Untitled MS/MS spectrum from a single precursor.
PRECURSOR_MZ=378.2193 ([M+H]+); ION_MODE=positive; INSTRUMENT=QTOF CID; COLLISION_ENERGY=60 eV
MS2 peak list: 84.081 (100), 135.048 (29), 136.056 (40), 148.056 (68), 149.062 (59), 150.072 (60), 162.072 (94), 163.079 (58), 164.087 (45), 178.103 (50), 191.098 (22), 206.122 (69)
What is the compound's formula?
C20H28FN3O3
What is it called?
1-({1-[2-(4-ethylpiperazin-1-yl)-5-fluorophenyl]ethyl}carbamoyl)cyclobutane-1-carboxylic acid
What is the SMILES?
CCN1CCN(c2ccc(F)cc2C(C)NC(=O)C2(C(=O)O)CCC2)CC1
